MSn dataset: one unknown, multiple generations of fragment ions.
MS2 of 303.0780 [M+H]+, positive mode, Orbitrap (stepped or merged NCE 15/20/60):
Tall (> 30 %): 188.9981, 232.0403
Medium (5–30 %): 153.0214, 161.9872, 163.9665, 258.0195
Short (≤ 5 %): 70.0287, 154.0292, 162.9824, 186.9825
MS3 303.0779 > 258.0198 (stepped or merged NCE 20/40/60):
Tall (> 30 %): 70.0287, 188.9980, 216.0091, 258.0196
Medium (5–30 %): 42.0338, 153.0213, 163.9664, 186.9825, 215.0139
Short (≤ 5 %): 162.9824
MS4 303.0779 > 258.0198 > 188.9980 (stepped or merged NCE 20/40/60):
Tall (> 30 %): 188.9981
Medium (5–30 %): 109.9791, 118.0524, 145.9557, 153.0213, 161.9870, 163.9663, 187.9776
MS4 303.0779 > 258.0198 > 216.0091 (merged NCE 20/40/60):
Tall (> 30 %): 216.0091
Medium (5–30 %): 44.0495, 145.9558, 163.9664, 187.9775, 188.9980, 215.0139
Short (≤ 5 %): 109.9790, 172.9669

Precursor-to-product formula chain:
C12H17Cl2N4O+ -(C2H7N)-> C10H10Cl2N3O+ -(C3H3NO)-> C7H7Cl2N2+
C12H17Cl2N4O+ -(C2H7N)-> C10H10Cl2N3O+ -(C2H2O)-> C8H8Cl2N3+
{"formula": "C12H16Cl2N4O", "smiles": "CCNC(=O)N1CCN(c2ncc(Cl)cc2Cl)CC1"}
